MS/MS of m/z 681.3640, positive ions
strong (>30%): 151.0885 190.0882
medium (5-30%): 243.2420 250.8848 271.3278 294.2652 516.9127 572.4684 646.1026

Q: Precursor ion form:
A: [2M+H]+
Q: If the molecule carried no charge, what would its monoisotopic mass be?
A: 340.1787
Q: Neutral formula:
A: C20H24N2O3
Q: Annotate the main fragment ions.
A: 190.0882 C11H12NO2+, 151.0885 C8H11N2O+
Q: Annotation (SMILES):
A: CCCNC(=O)c1cccc(C(=O)NCC(O)Cc2ccccc2)c1
Q: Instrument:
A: Bruker timsTOF Pro 2
Q: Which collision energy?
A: 60 eV
Q: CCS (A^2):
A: 253.3
